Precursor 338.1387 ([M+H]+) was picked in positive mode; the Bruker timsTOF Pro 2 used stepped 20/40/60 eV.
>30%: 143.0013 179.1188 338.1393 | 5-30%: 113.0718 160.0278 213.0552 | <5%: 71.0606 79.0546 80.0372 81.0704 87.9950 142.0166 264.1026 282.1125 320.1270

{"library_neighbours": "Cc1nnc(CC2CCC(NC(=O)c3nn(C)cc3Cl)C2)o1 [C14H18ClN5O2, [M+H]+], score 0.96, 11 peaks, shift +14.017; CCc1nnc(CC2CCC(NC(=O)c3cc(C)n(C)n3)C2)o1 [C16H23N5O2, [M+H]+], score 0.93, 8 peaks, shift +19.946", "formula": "C15H20ClN5O2", "precursor_ion": "C15H21ClN5O2+", "fragments": "160.0278 C5H7ClN3O+; 143.0013 C5H4ClN2O+; 113.0718 C5H9N2O+", "smiles": "CCc1nnc(CC2CCC(NC(=O)c3nn(C)cc3Cl)C2)o1"}
